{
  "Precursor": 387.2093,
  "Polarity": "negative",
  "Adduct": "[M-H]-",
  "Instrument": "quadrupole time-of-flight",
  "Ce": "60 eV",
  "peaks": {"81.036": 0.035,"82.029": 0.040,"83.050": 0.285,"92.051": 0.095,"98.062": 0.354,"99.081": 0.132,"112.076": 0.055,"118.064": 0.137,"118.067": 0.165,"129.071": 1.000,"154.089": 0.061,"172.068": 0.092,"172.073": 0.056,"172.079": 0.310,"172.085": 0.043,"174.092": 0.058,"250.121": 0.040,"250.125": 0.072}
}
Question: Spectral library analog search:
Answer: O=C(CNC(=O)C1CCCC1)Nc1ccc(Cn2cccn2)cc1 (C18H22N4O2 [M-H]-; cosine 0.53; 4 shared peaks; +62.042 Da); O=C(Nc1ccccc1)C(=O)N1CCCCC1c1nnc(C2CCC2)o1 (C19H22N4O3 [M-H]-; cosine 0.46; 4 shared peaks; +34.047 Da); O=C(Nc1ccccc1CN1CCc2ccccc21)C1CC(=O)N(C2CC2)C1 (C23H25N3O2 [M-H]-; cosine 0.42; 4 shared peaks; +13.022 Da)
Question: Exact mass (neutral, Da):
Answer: 388.2162
Question: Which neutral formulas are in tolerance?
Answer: C22H29FN2O3 (+0.9 ppm), C19H34Cl2N4 (+1.3 ppm), C18H33F4O2P (+3.0 ppm); 66 CHNOPSFCl formulas within 10 ppm
Question: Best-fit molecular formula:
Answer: C22H29FN2O3
Question: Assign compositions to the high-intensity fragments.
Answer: 174.092 C11H12NO-; 129.071 C10H9-; 118.067 C5H9FNO-; 112.076 C6H10NO-; 99.081 C6H11O-; 98.062 C5H8NO-; 92.051 C6H6N-; 83.050 C5H7O-
Question: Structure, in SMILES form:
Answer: CC(C)C(F)C(=O)NCC1(O)CCN(C(=O)c2ccc3c(c2)CCC=C3)CC1
